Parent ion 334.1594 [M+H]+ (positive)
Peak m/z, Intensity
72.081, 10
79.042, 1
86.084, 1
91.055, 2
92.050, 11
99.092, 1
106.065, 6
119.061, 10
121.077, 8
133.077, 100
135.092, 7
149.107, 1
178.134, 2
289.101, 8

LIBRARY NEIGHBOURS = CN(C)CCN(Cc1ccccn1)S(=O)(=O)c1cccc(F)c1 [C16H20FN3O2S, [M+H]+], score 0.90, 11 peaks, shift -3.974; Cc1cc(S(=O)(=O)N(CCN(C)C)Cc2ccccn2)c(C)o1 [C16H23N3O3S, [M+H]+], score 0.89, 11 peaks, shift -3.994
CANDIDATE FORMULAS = C9H25ClFN7OS (+2.2 ppm), C8H25FN7O2PS (+2.7 ppm), C17H23N3O2S (+3.1 ppm), C14H27N3O2S2 (-7.0 ppm); 46 CHNOPSFCl formulas within 10 ppm
FORMULA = C17H23N3O2S
SMILES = Cc1ccc(S(=O)(=O)N(CCN(C)C)Cc2ccccn2)cc1
INSTRUMENT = Bruker timsTOF Pro 2
COLLISION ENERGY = 40 eV
CCS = 173.3
